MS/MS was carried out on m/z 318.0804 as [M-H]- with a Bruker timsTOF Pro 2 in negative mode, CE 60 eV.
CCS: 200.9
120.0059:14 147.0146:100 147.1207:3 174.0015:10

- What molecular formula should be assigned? C16H17NO4S
- What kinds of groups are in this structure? carboxylic acid; amide; benzene ring; thiophene
- Putative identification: 5-[2-(cyclopentyloxy)acetamido]-1-benzothiophene-2-carboxylic acid
- Annotated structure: O=C(COC1CCCC1)Nc1ccc2sc(C(=O)O)cc2c1
